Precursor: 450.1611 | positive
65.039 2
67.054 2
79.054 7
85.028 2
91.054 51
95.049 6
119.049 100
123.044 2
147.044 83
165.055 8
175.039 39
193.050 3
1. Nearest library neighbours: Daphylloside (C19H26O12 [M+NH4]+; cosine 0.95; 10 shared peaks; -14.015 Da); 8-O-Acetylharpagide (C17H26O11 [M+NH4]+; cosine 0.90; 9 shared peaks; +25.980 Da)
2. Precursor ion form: [M+NH4]+
3. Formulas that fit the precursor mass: C13H21FN10O2S2 (-0.4 ppm), C18H24O12 (+1.2 ppm), C13H29N4O6PS2 (+1.5 ppm), C23H26ClO4P (+3.6 ppm); 124 CHNOPSFCl formulas within 5 ppm
4. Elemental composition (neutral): C18H24O12
5. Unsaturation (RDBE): 7
6. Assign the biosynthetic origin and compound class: Terpenoids / Monoterpenoids / Iridoids monoterpenoids
7. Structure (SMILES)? CC(=O)OCC1=CC(O)C2C(C(=O)O)=COC(OC3OC(CO)C(O)C(O)C3O)C12
8. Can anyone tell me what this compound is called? Asperulosidic acid
9. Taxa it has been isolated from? Morinda citrifolia, Morinda elliptica, Morinda coreia, Galium mollugo, among others
10. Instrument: Orbitrap ID-X
11. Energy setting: NCE 60%
